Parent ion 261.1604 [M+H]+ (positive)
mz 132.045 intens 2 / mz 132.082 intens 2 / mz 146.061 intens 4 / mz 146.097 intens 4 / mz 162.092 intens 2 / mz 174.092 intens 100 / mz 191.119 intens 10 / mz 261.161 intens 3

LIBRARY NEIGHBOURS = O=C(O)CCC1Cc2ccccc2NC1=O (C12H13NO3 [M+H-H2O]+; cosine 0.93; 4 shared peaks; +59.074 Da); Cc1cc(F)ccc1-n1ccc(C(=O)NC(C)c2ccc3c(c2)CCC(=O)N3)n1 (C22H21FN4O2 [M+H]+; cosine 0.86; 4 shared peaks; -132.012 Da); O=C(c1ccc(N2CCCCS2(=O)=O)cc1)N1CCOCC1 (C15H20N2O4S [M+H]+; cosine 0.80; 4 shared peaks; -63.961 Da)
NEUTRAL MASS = 260.1525
FORMULA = C15H20N2O2
NAME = N-{3-[(2-methylpropanamido)methyl]phenyl}cyclopropanecarboxamide
SMILES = c1cc(CNC(=O)C(C)C)cc(NC(=O)C2CC2)c1
INSTRUMENT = Bruker timsTOF Pro 2
COLLISION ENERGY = 20 eV
CCS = 160.4
